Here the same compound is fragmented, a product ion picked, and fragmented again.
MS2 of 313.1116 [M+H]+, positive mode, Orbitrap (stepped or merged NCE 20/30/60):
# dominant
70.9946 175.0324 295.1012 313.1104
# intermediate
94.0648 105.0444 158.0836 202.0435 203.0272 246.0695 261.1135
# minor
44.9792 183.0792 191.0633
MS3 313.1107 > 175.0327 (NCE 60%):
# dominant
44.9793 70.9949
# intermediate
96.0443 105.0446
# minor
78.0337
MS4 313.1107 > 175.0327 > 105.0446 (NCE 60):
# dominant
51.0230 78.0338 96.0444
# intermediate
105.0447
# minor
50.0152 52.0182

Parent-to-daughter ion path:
C16H17N4OS+ -(C7H10N2O)-> C9H7N2S+
Identify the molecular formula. C16H16N4OS. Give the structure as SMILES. O=C(Cc1csc(-c2ccccn2)n1)NCCn1cccc1.
